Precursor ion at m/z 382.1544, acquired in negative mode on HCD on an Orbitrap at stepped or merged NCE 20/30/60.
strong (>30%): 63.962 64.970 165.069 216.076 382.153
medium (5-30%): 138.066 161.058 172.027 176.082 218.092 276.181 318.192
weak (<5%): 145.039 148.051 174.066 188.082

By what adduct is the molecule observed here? [M-H]-
What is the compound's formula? C16H25N5O4S
Structural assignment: Cc1oc(-c2[nH]ncc2C(=O)N(C)C)cc1S(=O)(=O)NCCCN(C)C
Record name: 5-(4-{[3-(DIMETHYLAMINO)PROPYL]SULFAMOYL}-5-METHYLFURAN-2-YL)-N,N-DIMETHYL-1H-PYRAZOLE-4-CARBOXAMIDE
